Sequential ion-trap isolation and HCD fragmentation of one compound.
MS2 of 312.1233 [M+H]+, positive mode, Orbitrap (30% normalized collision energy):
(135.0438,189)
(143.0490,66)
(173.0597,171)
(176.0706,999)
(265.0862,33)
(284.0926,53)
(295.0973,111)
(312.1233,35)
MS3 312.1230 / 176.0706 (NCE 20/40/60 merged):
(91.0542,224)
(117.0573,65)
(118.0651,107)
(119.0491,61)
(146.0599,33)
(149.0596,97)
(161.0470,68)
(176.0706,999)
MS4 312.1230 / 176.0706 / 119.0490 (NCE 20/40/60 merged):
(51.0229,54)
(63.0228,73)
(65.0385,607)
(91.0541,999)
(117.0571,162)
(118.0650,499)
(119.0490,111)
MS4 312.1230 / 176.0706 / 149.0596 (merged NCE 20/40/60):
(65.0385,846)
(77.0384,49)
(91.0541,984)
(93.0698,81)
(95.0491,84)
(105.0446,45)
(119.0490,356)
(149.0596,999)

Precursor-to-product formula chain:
C18H18NO4+, minus C8H8O2 gives C10H10NO2+, minus C2H3NO gives C8H7O+
C18H18NO4+, minus C8H8O2 gives C10H10NO2+, minus CHN gives C9H9O2+
FORMULA: C18H17NO4
SMILES: c1cc2c(cc1CC1NCCc3cc4c(cc31)OCO4)OCO2
